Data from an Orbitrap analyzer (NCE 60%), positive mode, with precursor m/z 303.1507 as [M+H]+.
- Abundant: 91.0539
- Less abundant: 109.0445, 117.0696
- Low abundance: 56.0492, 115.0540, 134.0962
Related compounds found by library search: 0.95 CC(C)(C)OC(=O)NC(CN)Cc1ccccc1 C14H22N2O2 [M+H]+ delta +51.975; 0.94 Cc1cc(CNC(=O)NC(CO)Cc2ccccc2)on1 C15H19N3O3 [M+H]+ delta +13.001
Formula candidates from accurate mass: C18H23O2P (-0.5 ppm), C17H19FN2O2 (+1.2 ppm), C9H23FN4O4S (+3.4 ppm), C12H20ClFN6 (+4.0 ppm); 17 CHNOPSFCl formulas within 5 ppm
What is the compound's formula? C17H19FN2O2
